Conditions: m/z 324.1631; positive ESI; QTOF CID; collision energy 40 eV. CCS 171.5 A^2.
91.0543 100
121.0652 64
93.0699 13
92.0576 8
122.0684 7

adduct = [M+H]+
candidate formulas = C17H25NO3S (+1.0 ppm), C10H22FN7O2S (+5.7 ppm), C15H24F3NOS (+8.5 ppm); 27 CHNOPSFCl formulas within 10 ppm
formula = C17H25NO3S
precursor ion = C17H26NO3S+
fragments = 121.0652 C8H9O+; 93.0699 C7H9+; 91.0543 C7H7+
diagnostic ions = 91.0543 = benzyl/tropylium
smiles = COc1ccccc1CN(CC1CCCO1)C(=O)C(C)SC
